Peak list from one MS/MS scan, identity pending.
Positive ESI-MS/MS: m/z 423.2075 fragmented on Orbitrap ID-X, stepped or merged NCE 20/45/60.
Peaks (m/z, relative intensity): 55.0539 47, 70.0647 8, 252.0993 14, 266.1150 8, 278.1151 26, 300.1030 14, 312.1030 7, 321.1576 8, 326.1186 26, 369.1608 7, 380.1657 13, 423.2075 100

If [M+H]+ is correct, the neutral compound is 423.2075 - 1.0073 = 422.2002 Da.
For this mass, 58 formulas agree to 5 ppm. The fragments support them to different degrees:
C21H26N8S +0.3 ppm, 96%
C23H29F3N2S -0.3 ppm, 96%
C18H35N2O5PS -0.5 ppm, 96%
C17H31FN4O5S +0.7 ppm, 96%
Rather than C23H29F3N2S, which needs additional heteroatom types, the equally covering C21H26N8S is selected (+0.3 ppm, RDBE 13).
Fragment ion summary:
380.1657 C19H22N7S+, loss of C2H5N
326.1186 C15H16N7S+, loss of C6H11N
321.1576 C16H17N8+, loss of C5H10S
266.1150 C13H12N7+, loss of C8H15NS
252.0993 C12H10N7+, loss of C9H17NS
70.0647 C4H8N+, loss of C17H19N7S
55.0539 C4H7+, loss of C17H20N8S
Substructures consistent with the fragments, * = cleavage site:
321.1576 *Nc1ncnc2c(Nc3ccccc3*)nc(N3CCNCC3)nc12
70.0647 *NCC1CC1
55.0539 *CC1CC1
The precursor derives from KHK-IN-1 (C21H26N8S), SMILES CSc1ccccc1Nc1nc(N2CCNCC2)nc2c(NCC3CC3)ncnc12.
